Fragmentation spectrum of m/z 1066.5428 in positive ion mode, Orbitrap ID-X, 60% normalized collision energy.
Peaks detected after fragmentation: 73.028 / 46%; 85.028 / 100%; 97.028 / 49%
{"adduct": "[M+NH4]+", "formula": "C50H80O23", "class": "Lipids and lipid-like molecules > Steroids and steroid derivatives", "np_class": "Terpenoids > Steroids > Spirostane steroids", "smiles": "O1CC(C)CCC12OC1CC3C4CCC5CC(OC6OC(CO)C(OC7OC(CO)C(O)C(OC8OCC(O)C(O)C8O)C7OC7OC(CO)C(O)C(O)C7O)C(O)C6O)CCC5(C)C4CC(=O)C3(C)C1C2C", "name": "Terrestrosin D", "main_genus": "Tribulus"}
